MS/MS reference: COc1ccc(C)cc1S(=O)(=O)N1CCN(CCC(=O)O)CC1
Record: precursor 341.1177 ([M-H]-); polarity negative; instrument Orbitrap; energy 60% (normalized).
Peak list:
ABUNDANT (over 30%): 122.0368 63.9619 64.9697 149.0383
LESS ABUNDANT (5 to 30%): 107.0497 200.0380 185.0271 171.0114 121.0528 71.0132 155.0167 209.0384 181.0196 91.9805 106.0418 106.0657
